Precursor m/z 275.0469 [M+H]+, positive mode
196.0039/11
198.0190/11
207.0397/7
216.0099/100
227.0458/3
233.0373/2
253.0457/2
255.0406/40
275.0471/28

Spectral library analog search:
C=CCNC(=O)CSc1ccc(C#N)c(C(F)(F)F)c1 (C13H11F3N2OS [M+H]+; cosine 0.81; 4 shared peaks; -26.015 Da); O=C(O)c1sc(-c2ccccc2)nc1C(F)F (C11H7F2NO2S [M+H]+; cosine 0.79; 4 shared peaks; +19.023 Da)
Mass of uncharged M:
274.0388
Formulas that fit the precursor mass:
C8H17Cl2N2O2P (-3.1 ppm), C11H9F3N2OS (+3.1 ppm), C16H6F4 (-3.4 ppm), C13H7F5O (-7.6 ppm); 50 CHNOPSFCl formulas within 10 ppm
Determine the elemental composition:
C11H9F3N2OS
Name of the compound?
2-{[4-cyano-3-(trifluoromethyl)phenyl]sulfanyl}-N-methylacetamide
Identify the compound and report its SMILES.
CNC(=O)CSc1ccc(C#N)c(C(F)(F)F)c1
Instrument:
Bruker timsTOF Pro 2
Energy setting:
20 eV
Collision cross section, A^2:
161.3
